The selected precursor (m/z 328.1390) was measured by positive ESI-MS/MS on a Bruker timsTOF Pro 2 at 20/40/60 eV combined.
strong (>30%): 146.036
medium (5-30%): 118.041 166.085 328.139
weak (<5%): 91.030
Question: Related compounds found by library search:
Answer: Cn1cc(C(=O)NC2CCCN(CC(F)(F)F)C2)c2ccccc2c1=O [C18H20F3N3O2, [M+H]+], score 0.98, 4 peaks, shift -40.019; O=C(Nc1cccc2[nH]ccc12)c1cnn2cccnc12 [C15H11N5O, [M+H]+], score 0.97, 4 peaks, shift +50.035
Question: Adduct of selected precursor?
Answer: [M+H]+
Question: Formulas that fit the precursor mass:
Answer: C12H21F3N3O2P (-1.9 ppm), C14H16F3N5O (+3.1 ppm), C13H26FNO3S2 (-6.4 ppm), C13H20F3NO5 (+7.2 ppm), C15H22ClN3O3 (-9.9 ppm); 40 CHNOPSFCl formulas within 10 ppm
Question: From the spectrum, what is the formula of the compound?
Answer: C14H16F3N5O
Question: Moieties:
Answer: amide; tertiary amine; piperidine; pyrazole; trifluoromethyl
Question: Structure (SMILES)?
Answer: O=C(NC1CCN(CC(F)(F)F)CC1)c1cnn2ccncc12
